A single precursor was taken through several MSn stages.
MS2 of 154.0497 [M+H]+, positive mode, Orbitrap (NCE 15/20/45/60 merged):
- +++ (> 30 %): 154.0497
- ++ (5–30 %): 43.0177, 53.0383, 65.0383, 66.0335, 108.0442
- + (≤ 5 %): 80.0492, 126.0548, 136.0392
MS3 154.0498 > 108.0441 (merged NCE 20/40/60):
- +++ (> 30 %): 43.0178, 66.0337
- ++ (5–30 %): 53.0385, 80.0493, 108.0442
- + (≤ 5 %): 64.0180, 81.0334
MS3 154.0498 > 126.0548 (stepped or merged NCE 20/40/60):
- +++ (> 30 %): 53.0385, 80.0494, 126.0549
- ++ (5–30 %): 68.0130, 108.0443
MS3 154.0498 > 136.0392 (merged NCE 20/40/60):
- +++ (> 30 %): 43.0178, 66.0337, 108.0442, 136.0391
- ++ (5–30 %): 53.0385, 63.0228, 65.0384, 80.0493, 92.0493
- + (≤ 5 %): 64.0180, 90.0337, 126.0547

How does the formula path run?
C7H8NO3+ -(CH2O2)-> C6H6NO+
C7H8NO3+ -(CO)-> C6H8NO2+
C7H8NO3+ -(H2O)-> C7H6NO2+
Chemical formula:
C7H7NO3
Classification:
Organoheterocyclic compounds / Pyridines and derivatives
Give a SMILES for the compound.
Cc1cc(C(=O)O)cc(=O)[nH]1
What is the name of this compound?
2-Hydroxy-6-methylisonicotinic acid
